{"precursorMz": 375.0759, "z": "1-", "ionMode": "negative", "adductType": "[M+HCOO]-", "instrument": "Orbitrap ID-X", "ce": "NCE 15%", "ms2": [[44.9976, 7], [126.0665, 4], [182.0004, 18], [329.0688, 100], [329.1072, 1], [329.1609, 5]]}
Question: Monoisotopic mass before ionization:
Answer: 330.0771
Question: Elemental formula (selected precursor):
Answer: C18H16ClN2O5-
Question: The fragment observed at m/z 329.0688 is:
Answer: C17H14ClN2O3-
Question: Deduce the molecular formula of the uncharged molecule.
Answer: C17H15ClN2O3
Question: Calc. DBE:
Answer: 11
Question: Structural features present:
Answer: amide; benzene ring; aryl chloride
Question: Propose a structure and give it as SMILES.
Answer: CC(NC(=O)Cn1c(=O)oc2ccc(Cl)cc21)c1ccccc1
